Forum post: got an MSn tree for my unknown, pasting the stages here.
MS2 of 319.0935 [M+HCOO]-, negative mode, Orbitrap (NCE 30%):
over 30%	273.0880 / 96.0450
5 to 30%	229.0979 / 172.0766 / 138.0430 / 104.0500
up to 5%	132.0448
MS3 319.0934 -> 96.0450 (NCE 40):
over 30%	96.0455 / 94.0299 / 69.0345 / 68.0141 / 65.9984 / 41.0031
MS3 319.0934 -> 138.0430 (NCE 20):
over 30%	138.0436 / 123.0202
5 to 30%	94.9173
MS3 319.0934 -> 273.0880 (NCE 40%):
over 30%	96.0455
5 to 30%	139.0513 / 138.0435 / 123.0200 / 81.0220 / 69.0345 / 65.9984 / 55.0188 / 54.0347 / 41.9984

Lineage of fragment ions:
C15H15N2O6- -(C10H9NO5)-> C5H6NO-
C15H15N2O6- -(C9H9O4)-> C6H6N2O2-
C15H15N2O6- -(CH2O2)-> C14H13N2O4-
Formula	C14H14N2O4
Smiles	Cc1noc(C)c1C(=O)NCc1cccc(C(=O)O)c1
